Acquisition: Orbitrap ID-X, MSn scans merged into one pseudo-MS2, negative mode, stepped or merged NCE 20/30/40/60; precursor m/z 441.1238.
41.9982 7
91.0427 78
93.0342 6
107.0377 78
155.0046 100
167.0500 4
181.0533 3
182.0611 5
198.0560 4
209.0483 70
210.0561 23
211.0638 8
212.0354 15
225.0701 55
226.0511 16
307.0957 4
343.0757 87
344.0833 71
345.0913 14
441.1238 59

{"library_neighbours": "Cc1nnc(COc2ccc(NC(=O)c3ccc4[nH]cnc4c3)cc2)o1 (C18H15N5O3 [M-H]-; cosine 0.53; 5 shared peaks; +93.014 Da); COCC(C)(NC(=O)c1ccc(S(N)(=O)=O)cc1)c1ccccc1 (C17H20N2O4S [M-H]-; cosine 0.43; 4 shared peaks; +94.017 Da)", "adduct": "[M-H]-", "candidate_formulas": "C21H22N4O5S (0.0 ppm), C21H28ClO6P (-0.3 ppm), C22H23N2O6P (+3.9 ppm); 136 CHNOPSFCl formulas within 5 ppm", "formula": "C21H22N4O5S", "fragments": "344.0833 C17H16N2O4S-, 343.0757 C17H15N2O4S-, 155.0046 C6H5NO2S-, 107.0377 C6H5NO-, 91.0427 C6H5N-", "diagnostic_ions": "41.9982 = cyanate", "rdbe": "13", "groups": "amide, sulfonamide, benzene ring", "smiles": "Cc1nc(COc2ccc(C(=O)Nc3ccc(S(=O)(=O)N(C)C4CC4)cc3)cc2)no1"}
